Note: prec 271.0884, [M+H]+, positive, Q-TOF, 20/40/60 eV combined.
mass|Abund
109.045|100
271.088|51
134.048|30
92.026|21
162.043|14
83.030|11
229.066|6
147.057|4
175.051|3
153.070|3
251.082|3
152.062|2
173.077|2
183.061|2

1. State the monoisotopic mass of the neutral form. 270.0805
2. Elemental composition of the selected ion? C15H12FN2O2+
3. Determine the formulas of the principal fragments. 175.051 C9H7N2O2+; 162.043 C8H6N2O2+; 153.070 C12H9+; 109.045 C7H6F+; 92.026 C6H4O+
4. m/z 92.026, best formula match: C6H4O+
5. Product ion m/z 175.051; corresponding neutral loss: C6H5F
6. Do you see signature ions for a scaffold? 109.045 = fluorobenzyl
7. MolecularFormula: C15H11FN2O2
8. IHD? 11
9. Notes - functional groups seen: benzene ring; aryl fluoride
10. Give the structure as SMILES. o1cnnc1-c1cccc(OCc2ccc(F)cc2)c1
11. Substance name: 2-{3-[(4-fluorophenyl)methoxy]phenyl}-1,3,4-oxadiazole
